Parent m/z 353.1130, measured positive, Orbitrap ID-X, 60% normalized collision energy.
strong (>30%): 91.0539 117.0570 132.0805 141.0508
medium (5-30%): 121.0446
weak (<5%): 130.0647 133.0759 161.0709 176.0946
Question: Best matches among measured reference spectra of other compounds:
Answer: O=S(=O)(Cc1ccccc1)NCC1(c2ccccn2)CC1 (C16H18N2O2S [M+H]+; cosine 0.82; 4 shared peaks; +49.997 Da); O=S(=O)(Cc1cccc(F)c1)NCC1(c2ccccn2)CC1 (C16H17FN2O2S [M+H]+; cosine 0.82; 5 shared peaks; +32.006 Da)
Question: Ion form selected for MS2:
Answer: [M+H]+
Question: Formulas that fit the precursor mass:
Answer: C17H18F2N2O2S (+0.1 ppm), C8H20F3N6O2PS (-0.3 ppm), C13H17N6O4P (+2.4 ppm), C11H24Cl2F2N4S (-2.7 ppm), C20H12N6O (-4.4 ppm); 49 CHNOPSFCl formulas within 5 ppm
Question: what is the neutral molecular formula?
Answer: C17H18F2N2O2S
Question: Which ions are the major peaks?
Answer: 141.0508 C8H7F2+; 117.0570 C8H7N+; 91.0539 C7H7+
Question: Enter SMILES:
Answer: O=S(=O)(Cc1ccc(C(F)F)cc1)NCC1(c2ccccn2)CC1
